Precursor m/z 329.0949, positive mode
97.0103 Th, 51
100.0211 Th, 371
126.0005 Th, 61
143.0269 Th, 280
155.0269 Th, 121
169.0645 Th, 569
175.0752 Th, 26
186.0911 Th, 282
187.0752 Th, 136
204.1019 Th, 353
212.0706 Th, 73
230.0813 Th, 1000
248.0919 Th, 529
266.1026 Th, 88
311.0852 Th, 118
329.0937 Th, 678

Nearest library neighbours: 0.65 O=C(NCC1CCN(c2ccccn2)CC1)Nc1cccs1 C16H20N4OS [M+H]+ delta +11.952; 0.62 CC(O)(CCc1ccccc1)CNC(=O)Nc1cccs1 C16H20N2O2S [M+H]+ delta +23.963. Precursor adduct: [M+H]+. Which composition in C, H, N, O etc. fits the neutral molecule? C17H16N2O3S. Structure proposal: O=C1OC2(CCN(C(=O)Nc3cccs3)CC2)c2ccccc21. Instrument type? Orbitrap ID-X. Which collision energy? 20% (normalized).
